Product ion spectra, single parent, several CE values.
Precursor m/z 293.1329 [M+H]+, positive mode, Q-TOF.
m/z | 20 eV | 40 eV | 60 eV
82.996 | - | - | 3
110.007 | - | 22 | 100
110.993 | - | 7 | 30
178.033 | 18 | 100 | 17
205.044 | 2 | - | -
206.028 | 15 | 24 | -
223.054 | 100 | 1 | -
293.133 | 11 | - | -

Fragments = 223.054 C10H11N2O2S+, 206.028 C10H8NO2S+, 178.033 C9H8NOS+
Formula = C15H20N2O2S
Smiles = CCC(C)(C)NC(=O)Cc1nc(-c2ccsc2)oc1C
Name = 2-[5-methyl-2-(thiophen-3-yl)-1,3-oxazol-4-yl]-N-(2-methylbutan-2-yl)acetamide
